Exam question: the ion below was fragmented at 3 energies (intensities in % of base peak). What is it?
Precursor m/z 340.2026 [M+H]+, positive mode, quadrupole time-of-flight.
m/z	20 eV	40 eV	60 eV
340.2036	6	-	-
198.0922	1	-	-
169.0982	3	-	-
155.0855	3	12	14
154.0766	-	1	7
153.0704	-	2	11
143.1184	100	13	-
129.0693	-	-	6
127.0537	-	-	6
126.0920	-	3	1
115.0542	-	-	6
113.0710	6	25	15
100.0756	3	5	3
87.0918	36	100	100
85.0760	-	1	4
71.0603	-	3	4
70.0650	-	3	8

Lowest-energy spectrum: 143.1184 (C7H15N2O+) on top. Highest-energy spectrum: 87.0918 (C4H11N2+) on top.
{"fragments": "155.0855 C12H11+, 153.0704 C12H9+, 143.1184 C7H15N2O+, 113.0710 C5H9N2O+, 87.0918 C4H11N2+", "formula": "C20H25N3O2", "smiles": "CCC(=O)N1CCN(C(=O)NCCc2cccc3ccccc23)CC1"}
